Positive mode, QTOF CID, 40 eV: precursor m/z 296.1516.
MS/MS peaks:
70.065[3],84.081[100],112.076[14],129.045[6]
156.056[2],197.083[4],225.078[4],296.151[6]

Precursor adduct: [M+H]+. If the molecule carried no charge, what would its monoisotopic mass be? 295.1433. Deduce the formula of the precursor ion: C16H18N5O+. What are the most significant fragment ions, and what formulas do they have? 225.078 C12H9N4O+, 112.076 C6H10NO+, 84.081 C5H10N+. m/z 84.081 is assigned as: C5H10N+. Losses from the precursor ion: C4H9N (pyrrolidine) to 225.078. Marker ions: 70.065 = pyrrolinium (proline/pyrrolidine immonium). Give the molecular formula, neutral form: C16H17N5O. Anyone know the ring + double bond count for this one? 11. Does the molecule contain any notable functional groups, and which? amide, nitrile, benzene ring, pyrrolidine. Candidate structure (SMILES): Cc1nnc(-c2cccc(C#N)c2)n1CC(=O)N1CCCC1.
